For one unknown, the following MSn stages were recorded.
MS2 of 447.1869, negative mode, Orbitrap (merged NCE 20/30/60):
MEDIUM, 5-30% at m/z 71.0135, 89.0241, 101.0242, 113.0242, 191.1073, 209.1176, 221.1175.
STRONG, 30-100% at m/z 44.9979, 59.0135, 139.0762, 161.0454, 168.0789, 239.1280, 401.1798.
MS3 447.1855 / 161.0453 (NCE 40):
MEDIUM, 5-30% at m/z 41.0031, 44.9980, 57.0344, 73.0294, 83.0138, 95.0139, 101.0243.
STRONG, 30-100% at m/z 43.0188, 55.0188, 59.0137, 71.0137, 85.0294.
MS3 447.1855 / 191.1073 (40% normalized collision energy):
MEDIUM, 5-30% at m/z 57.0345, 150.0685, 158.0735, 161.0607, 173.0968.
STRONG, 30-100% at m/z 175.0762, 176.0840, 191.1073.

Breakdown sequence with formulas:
C20H31O11-, minus C14H22O6 gives C6H9O5-
C20H31O11-, minus C8H16O9 gives C12H15O2-
{"adduct": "[M+HCOO]-", "formula": "C19H30O9", "class": "Fatty acyl glycosides", "smiles": "CC(C=CC1(O)C2(C)COC1(C)CC(=O)C2)OC1OC(CO)C(O)C(O)C1O", "name": "Spionoside B", "main_family": "Capparaceae"}
